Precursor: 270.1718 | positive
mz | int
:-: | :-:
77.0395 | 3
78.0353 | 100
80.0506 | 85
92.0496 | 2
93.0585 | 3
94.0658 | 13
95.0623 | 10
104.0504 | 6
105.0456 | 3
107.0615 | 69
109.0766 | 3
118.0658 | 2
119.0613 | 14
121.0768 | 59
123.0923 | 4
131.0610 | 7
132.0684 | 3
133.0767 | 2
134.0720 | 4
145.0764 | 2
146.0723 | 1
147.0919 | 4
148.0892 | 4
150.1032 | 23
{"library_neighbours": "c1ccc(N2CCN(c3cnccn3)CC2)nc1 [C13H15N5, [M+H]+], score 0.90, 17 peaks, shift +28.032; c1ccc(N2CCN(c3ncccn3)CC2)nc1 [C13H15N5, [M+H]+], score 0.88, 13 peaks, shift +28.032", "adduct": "[M+H]+", "candidate_formulas": "C15H19N5 (+1.8 ppm), C14H24ClN3 (-5.0 ppm), C9H21F2N5O2 (-6.7 ppm), C14H23NO4 (+6.7 ppm), C10H25FN3O2P (-8.6 ppm); 11 CHNOPSFCl formulas within 10 ppm", "formula": "C15H19N5", "rdbe": "9", "name": "2,5-dimethyl-3-[4-(pyridin-2-yl)piperazin-1-yl]pyrazine", "smiles": "Cc1cnc(C)c(N2CCN(c3ccccn3)CC2)n1", "instrument": "Bruker timsTOF Pro 2", "collision_energy": "60 eV", "ccs": "166.7"}
